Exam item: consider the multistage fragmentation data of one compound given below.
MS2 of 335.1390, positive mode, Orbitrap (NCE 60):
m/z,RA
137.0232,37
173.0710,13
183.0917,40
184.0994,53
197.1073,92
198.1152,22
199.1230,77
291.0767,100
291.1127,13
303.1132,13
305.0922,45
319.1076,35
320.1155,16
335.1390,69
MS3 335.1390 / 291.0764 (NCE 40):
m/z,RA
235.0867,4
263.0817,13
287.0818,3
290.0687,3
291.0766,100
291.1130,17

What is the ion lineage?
C20H19N2O3+, minus C3H8 gives C17H11N2O3+
1. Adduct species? [M+H]+
2. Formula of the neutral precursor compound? C20H18N2O3
3. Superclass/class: Benzopyrans
4. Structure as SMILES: CC(C)c1oc2cc(O)ccc2c(=O)c1-c1nc2ccccc2n1C
